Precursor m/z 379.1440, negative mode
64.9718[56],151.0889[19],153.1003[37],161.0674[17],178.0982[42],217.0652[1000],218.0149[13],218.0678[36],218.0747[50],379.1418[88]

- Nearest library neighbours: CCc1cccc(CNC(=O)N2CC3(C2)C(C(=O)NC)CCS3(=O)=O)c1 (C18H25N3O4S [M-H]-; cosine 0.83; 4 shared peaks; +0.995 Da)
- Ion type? [M-H]-
- Neutral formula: C17H24N4O4S
- Annotated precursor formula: C17H23N4O4S-
- Which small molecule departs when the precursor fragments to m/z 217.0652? C9H10N2O
- Groups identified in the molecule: amide; sulfone; urea; pyridine
- Structural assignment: CCc1cnccc1CNC(=O)N1CC2(C1)C(C(=O)NC)CCS2(=O)=O
- MS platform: Bruker timsTOF Pro 2
- Energy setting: 20/40 eV combined
- Collision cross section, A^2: 187.6
